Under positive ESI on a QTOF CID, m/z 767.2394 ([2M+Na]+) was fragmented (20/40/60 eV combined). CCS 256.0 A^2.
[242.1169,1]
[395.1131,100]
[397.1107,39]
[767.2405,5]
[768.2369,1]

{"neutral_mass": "372.1241", "formula": "C20H21ClN2O3", "fragments": "395.1131 C20H21ClN2NaO3+", "smiles": "c1(Cl)cccc(NC(=O)N2CCCC2c2ccc3c(c2)OCCCO3)c1"}
